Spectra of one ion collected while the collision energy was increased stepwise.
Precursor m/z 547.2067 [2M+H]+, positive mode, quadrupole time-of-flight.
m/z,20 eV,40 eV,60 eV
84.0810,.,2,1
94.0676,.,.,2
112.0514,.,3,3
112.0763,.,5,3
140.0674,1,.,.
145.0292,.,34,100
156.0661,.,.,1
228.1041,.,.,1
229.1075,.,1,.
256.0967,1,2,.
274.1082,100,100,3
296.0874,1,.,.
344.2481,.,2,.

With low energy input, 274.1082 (C15H16NO4+) is the prominent product ion; with high energy input, 145.0292 (C9H5O2+) is.
fragments	274.1082 C15H16NO4+, 145.0292 C9H5O2+
formula	C15H15NO4
smiles	O=C(O)C1CCN(C(=O)c2coc3ccccc23)CC1
name	1-(1-benzofuran-3-carbonyl)piperidine-4-carboxylic acid
